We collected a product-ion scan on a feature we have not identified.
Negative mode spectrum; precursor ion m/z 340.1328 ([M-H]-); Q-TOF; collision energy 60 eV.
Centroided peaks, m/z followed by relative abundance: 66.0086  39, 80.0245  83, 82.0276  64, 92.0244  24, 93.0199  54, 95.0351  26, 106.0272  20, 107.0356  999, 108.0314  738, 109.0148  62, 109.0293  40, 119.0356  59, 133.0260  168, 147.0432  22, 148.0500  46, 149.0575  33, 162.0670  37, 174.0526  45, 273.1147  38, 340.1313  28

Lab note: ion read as [M-H]-, so M = 340.1328 + 1.0073 = 341.1401 Da.
54 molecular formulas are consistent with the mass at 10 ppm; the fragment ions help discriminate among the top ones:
C16H16FN7O +0.1 ppm, 100%
C15H23N3O4S -2.5 ppm, 98%
C13H17F2N7O2 -3.2 ppm, 100%
C15H20FN3O5 +4.0 ppm, 98%
C11H19N9O2S +5.4 ppm, 100%
While C16H16FN7O and C13H17F2N7O2 explain an equal share of the peaks, the assignment goes to C16H16FN7O (+0.1 ppm, RDBE 12).
Working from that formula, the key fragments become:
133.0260 C4HN6-, loss of C12H14FNO
119.0356 C5H3N4-, loss of C11H12FN3O
107.0356 C4H3N4-, loss of C12H12FN3O
93.0199 C3HN4-, loss of C13H14FN3O
80.0245 C3H2N3-, loss of C13H13FN4O
Likely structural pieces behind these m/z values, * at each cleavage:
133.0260 *c1nc(*)n(-c2nnc[nH]2)n1
80.0245 *c1nc(C)n(*)n1
Confirmed: Cc1nc(C(=O)N2CCCC2c2cccc(F)c2)nn1-c1nnc[nH]1 (C16H16FN7O).
